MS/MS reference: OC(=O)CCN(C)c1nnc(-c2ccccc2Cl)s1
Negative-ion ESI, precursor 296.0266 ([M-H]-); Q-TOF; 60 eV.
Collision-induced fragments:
# m/z,intensity (%)
71.9816,36
87.0027,14
102.0345,7
116.0485,4
122.0393,2
151.0063,100
192.0360,9
Ion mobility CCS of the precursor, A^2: 239.7
